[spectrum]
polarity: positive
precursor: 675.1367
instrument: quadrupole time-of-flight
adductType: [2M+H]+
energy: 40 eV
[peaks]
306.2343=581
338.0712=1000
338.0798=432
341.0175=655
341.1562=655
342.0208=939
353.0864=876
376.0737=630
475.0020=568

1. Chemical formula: C15H16ClN3O2S
2. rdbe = 9
